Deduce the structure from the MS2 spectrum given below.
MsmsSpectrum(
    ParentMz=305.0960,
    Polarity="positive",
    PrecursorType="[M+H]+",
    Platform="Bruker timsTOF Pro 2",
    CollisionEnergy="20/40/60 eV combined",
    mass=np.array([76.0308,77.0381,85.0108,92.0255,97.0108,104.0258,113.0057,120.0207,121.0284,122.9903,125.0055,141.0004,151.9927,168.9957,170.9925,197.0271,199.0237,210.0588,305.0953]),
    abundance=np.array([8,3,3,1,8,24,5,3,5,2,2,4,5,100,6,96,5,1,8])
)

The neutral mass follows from [M+H]+ as 305.0960 - 1.0073 = 304.0887 Da.
formula_candidates=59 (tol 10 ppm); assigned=C15H16N2O3S; error=+1.8 ppm; rdbe=9
With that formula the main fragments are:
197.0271 C9H9O3S+, loss of C6H8N2
168.9957 C7H5O3S+, loss of C8H12N2
151.9927 C7H4O2S+, loss of C8H13N2O
113.0057 C5H5OS+, loss of C10H12N2O2
104.0258 C7H4O+, loss of C8H13N2O2S
97.0108 C5H5S+, loss of C10H12N2O3
76.0308 C6H4+, loss of C9H13N2O3S
Possible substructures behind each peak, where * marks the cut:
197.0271 *C(=O)c1ccccc1S(=O)(=O)CC
168.9957 *C(=O)c1ccccc1S(*)(=O)=O
151.9927 *CS(=O)(=O)c1ccccc1*
104.0258 *C(=O)c1ccccc1*
Note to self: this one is CCS(=O)(=O)c1ccccc1C(=O)N(C)c1ccccn1, C15H16N2O3S.
